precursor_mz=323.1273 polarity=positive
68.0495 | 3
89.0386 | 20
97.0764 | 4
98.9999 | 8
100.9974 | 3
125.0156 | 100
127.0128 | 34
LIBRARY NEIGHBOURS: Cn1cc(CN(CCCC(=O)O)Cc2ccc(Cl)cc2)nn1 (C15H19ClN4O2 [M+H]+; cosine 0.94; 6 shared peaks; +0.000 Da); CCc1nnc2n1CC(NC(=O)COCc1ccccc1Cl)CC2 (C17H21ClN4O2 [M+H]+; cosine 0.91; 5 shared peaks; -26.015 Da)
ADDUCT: [M+H]+
FORMULA: C15H19ClN4O2
GROUPS: carboxylic acid; tertiary amine; benzene ring; aryl chloride
SMILES: Cn1cc(CN(CCCC(=O)O)Cc2ccccc2Cl)nn1
INSTRUMENT: Bruker timsTOF Pro 2
COLLISION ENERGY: 60 eV
CCS: 170.1
